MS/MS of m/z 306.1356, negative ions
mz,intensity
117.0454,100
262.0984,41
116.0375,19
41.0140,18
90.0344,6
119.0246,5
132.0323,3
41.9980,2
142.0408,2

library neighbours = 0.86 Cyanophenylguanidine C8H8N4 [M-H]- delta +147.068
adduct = [M-H]-
candidate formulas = C9H18F5N5O (-0.9 ppm), C17H17N5O (-1.4 ppm), C16H21NO5 (+2.9 ppm), C11H22ClF4N3 (-3.1 ppm), C14H26FNOS2 (-3.6 ppm); 11 CHNOPSFCl formulas within 5 ppm
formula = C17H17N5O
fragments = 90.0344 C6H4N-
smiles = CC(C)c1ccc(NC(=O)c2cccc(-n3cnnn3)c2)cc1
instrument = Orbitrap ID-X
collision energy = NCE 60%
